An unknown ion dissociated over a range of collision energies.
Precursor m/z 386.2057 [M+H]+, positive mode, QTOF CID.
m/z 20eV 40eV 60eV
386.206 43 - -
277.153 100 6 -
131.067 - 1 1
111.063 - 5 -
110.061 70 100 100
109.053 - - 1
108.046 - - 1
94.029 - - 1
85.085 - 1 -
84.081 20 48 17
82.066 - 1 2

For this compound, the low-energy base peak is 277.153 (C13H20F3N2O+) and the high-energy base peak is 110.061 (C6H8NO+).
{"fragments": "277.153 C13H20F3N2O+, 110.061 C6H8NO+, 84.081 C5H10N+", "formula": "C19H26F3N3O2", "name": "4-[(3-methylpyridin-4-yl)oxy]-N-[3-(trifluoromethyl)cyclohexyl]piperidine-1-carboxamide", "smiles": "Cc1cnccc1OC1CCN(C(=O)NC2CCCC(C(F)(F)F)C2)CC1"}
